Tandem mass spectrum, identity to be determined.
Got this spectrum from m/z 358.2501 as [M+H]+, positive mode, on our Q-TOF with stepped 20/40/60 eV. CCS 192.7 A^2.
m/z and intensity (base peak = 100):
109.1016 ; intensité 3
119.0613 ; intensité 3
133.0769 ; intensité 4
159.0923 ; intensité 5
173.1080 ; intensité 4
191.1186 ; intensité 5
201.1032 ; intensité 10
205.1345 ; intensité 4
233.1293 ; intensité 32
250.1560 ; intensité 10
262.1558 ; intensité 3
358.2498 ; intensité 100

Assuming [M+H]+, subtracting the adduct gives 358.2501 - 1.0073 = 357.2428 Da for the neutral.
Within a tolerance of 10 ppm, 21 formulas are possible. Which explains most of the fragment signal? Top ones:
C21H31N3O2 +3.3 ppm, 100%
C11H29F2N9O2 +4.5 ppm, 71%
C16H32ClN7 +5.7 ppm, 82%
Scoring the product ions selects C21H31N3O2 (mass error +3.3 ppm, RDBE 8).
Formulas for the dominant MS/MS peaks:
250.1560 C13H20N3O2+, loss of C8H12
233.1293 C13H17N2O2+, loss of C8H15N
205.1345 C12H17N2O+, loss of C9H15NO
201.1032 C12H13N2O+, loss of C9H19NO
191.1186 C11H15N2O+, loss of C10H17NO
173.1080 C11H13N2+, loss of C10H19NO2
159.0923 C10H11N2+, loss of C11H21NO2
Annotated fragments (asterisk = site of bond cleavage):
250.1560 *NC(=O)C1C2CCC1(c1ccnn1CCOC)C2
233.1293 *C(=O)C1C2CCC1(c1ccnn1CCOC)C2
205.1345 *C1C2CCC1(c1ccnn1CCOC)C2
201.1032 *CCn1nccc1C12CCC(C1)C2C(*)=O
We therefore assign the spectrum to c1cc(C23CCC(C2)C3C(=O)NCCC2=CCCCC2)n(CCOC)n1, a compound of formula C21H31N3O2.
